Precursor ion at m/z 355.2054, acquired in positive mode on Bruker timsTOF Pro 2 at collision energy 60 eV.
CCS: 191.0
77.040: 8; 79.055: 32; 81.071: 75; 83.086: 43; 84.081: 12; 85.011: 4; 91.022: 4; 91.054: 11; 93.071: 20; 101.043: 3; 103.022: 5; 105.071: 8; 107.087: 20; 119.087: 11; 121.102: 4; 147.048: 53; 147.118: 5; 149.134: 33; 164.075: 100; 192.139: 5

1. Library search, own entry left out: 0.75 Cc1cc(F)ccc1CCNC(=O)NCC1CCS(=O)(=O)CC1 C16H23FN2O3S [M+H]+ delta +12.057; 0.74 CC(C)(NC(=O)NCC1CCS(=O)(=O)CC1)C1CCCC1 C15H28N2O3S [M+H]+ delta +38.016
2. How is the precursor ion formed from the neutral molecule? [M+H]+
3. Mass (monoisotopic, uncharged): 354.1977
4. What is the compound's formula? C18H30N2O3S
5. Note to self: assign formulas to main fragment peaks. 164.075 C6H14NO2S+; 149.134 C11H17+; 147.048 C6H11O2S+; 83.086 C6H11+; 81.071 C6H9+
6. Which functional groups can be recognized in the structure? sulfone; urea
7. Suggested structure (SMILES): CC1CCC(NC(=O)NCC2C3CC4CC(C3)CC2C4)CS1(=O)=O
